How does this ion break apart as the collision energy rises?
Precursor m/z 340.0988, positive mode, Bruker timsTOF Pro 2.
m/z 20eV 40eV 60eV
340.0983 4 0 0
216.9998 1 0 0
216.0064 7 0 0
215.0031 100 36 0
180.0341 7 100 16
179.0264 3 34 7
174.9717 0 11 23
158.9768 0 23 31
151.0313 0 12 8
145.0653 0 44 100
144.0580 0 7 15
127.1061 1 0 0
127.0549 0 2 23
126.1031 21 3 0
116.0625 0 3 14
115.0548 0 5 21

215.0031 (C10H9Cl2O+) dominates at low energy and 145.0653 (C10H9O+) at high energy.
- Precursor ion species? [M+H]+
- State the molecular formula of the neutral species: C16H19Cl2N3O
- SMILES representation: CC(Cn1cccn1)NC1CCCOc2c1ccc(Cl)c2Cl
